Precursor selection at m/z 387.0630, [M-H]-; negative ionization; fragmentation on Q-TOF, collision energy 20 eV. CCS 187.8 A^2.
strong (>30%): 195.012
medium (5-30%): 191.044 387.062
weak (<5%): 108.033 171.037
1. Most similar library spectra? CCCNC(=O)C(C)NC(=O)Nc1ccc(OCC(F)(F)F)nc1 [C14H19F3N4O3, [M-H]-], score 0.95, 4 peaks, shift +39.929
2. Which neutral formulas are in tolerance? C16H15F3N2O4S (-0.5 ppm), C9H21ClF3N4O3PS (-2.5 ppm), C17H16F3O5P (+3.9 ppm); 211 CHNOPSFCl formulas within 10 ppm
3. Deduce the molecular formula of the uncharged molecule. C16H15F3N2O4S
4. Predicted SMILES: c1cc(NC(=O)c2ccccc2S(=O)(=O)CC)cnc1OCC(F)(F)F
